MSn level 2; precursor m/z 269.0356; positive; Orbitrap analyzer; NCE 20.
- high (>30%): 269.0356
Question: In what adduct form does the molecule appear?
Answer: [M+H]+
Question: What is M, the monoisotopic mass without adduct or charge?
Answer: 268.0283
Question: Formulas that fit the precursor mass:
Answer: C7H13N2O5PS (+0.2 ppm), C11H10Cl2N4 (+0.3 ppm), C16H9ClO2 (-2.9 ppm), C9H14ClFN2S2 (+4.6 ppm); 22 CHNOPSFCl formulas within 5 ppm
Question: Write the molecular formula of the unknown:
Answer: C11H10Cl2N4
Question: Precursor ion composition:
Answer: C11H11Cl2N4+
